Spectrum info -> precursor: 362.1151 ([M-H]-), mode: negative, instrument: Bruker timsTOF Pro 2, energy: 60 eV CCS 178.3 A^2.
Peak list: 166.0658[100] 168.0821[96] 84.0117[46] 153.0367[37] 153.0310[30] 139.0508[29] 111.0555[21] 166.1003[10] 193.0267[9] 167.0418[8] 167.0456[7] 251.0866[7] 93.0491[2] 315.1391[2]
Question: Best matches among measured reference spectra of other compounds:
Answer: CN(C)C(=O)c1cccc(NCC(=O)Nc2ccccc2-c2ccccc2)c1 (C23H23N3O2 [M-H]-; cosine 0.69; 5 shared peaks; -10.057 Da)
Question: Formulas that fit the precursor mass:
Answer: C15H20F3N3O2S (-1.3 ppm), C20H17N3O4 (+1.3 ppm), C10H15F2N9O4 (+2.4 ppm), C14H28Cl2FNO2S (+6.0 ppm), C16H21N5OS2 (+10.0 ppm); 99 CHNOPSFCl formulas within 10 ppm
Question: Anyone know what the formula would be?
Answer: C20H17N3O4
Question: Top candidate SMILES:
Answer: O=C(CN1C(=O)C(=O)N(C2CC2)C1=O)Nc1ccccc1-c1ccccc1
